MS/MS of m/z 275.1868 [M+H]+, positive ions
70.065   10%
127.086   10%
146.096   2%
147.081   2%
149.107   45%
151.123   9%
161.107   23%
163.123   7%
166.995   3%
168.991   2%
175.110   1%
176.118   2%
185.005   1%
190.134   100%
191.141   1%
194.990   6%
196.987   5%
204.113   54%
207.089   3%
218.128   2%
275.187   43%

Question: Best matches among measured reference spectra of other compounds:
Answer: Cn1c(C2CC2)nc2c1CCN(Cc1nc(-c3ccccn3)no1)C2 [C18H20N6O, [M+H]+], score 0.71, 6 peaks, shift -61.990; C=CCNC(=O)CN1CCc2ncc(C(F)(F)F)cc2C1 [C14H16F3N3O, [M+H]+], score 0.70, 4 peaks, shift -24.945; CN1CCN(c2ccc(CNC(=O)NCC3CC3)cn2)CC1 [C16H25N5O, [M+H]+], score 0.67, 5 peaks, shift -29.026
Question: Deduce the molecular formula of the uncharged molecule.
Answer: C15H22N4O
Question: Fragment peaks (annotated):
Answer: 204.113 C11H14N3O+; 190.134 C11H16N3+; 149.107 C9H13N2+
Question: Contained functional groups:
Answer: amide, tertiary amine, pyridine
Question: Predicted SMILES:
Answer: C=CCNC(=O)CN1CCc2ccnc(N(C)C)c2C1
Question: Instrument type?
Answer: Orbitrap ID-X
Question: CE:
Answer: NCE 30%
